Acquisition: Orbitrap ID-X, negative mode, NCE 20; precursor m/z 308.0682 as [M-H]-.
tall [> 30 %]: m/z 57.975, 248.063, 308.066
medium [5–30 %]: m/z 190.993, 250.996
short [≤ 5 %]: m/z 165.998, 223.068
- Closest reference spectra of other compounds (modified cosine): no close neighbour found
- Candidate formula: C11H14F3N3O2S
- Structural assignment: CC(C)(C)C(=O)NC1(C(F)(F)F)N=C2SCCN2C1=O
